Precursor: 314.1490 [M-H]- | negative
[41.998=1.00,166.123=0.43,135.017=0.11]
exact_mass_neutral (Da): 315.1558
So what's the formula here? C15H20F3N3O
Putative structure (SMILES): O=C(NCc1ncc(C(F)(F)F)[nH]1)C1CC1C1CCCCC1
Which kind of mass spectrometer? Orbitrap ID-X
Energy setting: NCE 60
